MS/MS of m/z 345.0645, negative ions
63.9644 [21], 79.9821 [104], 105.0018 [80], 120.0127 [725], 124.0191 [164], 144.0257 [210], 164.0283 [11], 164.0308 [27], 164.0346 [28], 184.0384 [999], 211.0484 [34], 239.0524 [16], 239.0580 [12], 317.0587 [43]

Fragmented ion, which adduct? [M-H]-
Molecular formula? C13H13F3N4O2S
What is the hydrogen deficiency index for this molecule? 8
Suggested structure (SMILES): C(NS(=O)(=O)C1CC1)c1cn(-c2ccccc2C(F)(F)F)nn1
Instrument: Bruker timsTOF Pro 2
Which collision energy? 20/40/60 eV combined
CCS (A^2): 179.6
